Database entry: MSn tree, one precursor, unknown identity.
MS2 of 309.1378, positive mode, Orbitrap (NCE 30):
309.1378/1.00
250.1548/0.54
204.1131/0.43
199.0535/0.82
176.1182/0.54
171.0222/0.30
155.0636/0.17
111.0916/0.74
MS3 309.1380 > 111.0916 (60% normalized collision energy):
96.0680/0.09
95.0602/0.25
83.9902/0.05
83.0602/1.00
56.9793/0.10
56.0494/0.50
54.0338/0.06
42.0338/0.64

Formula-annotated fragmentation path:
C14H21N4O2S+ -(C8H10N2O2S)-> C6H11N2+
Adduct	[M+H]+
Formula	C14H20N4O2S
Smiles	CCOC(=O)C1=C(C)NC(=S)NC1c1cn(CC)nc1C
Name	ethyl 4-(1-ethyl-3-methyl-1H-pyrazol-4-yl)-6-methyl-2-thioxo-1,2,3,4-tetrahydro-5-pyrimidinecarboxylate
